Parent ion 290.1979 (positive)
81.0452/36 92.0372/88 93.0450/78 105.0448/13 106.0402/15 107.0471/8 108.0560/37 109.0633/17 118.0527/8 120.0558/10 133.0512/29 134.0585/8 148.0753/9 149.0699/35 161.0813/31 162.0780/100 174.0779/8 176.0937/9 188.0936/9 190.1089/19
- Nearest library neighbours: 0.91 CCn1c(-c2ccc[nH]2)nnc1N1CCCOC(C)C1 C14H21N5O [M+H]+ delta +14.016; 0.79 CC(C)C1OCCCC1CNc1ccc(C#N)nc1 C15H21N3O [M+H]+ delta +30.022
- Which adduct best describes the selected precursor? [M+H]+
- Which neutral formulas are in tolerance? C15H23N5O (+1.3 ppm), C15H31NS2 (+2.9 ppm), C13H28N3O2P (-4.5 ppm), C14H28ClN3O (-5.1 ppm), C14H27NO5 (+5.9 ppm); 7 CHNOPSFCl formulas within 10 ppm
- Formula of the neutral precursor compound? C15H23N5O
- Formula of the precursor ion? C15H24N5O+
- Major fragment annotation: 190.1089 C9H12N5+; 162.0780 C7H8N5+; 161.0813 C8H9N4+; 133.0512 C6H5N4+; 108.0560 C5H6N3+; 106.0402 C5H4N3+; 93.0450 C5H5N2+; 92.0372 C5H4N2+
- Resolved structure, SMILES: CC(C)n1c(-c2ccc[nH]2)nnc1N1CCCOC(C)C1
- Identity: 2-methyl-4-[4-(propan-2-yl)-5-(1H-pyrrol-2-yl)-4H-1,2,4-triazol-3-yl]-1,4-oxazepane
- Instrument: Bruker timsTOF Pro 2
- Collision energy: 60 eV
- CCS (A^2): 166.8
